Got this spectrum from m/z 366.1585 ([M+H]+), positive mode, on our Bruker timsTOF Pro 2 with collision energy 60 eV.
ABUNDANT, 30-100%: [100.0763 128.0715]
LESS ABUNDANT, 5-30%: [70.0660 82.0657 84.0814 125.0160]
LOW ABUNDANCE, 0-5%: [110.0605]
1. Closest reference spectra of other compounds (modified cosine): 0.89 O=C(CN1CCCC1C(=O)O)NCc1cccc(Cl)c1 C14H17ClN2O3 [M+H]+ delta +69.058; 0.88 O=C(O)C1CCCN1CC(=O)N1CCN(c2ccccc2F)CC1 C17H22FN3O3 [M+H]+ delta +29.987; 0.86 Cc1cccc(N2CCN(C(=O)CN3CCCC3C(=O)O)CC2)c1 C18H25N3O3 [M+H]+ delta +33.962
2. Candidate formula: C18H24ClN3O3
3. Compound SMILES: O=C(O)C1CCCN1CC(=O)N1CCN(Cc2cccc(Cl)c2)CC1
